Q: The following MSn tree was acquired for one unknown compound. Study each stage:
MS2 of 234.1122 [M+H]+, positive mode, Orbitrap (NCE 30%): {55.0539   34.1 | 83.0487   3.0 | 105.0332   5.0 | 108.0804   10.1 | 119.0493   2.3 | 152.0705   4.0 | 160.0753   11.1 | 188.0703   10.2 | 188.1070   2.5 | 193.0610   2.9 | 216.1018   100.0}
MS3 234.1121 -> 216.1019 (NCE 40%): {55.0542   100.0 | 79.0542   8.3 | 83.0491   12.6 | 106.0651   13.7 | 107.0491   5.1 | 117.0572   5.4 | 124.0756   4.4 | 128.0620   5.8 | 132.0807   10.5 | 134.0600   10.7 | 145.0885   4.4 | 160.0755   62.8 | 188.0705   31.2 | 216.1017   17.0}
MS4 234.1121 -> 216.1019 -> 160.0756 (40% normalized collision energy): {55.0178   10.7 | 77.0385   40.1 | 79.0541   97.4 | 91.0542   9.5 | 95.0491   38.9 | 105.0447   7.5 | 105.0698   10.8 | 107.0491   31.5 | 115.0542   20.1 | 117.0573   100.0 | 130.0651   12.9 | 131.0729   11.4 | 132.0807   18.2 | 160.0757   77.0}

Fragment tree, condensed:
C13H16NO3+ -(H2O)-> C13H14NO2+ -(C3H4O)-> C10H10NO+
Q: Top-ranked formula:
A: C13H15NO3
Q: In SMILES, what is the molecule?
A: Cc1ccc(C(=O)O)cc1NC(=O)C1CCC1
Q: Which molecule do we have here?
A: 3-[(cyclobutylcarbonyl)amino]-4-methylbenzoic acid
